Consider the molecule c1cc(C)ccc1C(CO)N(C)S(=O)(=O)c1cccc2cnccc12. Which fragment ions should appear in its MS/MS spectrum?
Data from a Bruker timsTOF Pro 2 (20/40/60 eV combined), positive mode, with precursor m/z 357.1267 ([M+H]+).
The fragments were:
minor (<5%): [102.0470 [C8H6+],145.0529,164.1078 [C10H14NO+],194.0274 [C9H8NO2S+]]
moderate (5-30%): [146.0607 [C9H8NO+]]
major (>30%): [129.0581 [C9H7N+],223.0543,357.1267 [C19H21N2O3S+]]
